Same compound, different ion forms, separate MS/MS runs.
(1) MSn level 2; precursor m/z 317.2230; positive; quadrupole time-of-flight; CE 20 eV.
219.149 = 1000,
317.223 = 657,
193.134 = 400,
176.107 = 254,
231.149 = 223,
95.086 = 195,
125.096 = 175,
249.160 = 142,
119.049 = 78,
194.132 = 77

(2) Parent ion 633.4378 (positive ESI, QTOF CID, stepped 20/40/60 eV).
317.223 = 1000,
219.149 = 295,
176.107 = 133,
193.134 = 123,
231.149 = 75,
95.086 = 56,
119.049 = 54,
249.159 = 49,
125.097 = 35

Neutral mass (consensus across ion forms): 316.2157 from 317.2230 as [M+H]+, 316.2153 from 633.4378 as [2M+H]+
{"formula": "C19H28N2O2", "fragments": "from the [2M+H]+ precursor, 317.223 C19H29N2O2+, 231.149 C14H19N2O+, 219.149 C13H19N2O+, 193.134 C11H17N2O+, 176.107 C11H14NO+", "smiles": "CCCNC(=O)c1cccc(CNC2CCOC3(CCC3)C2)c1"}
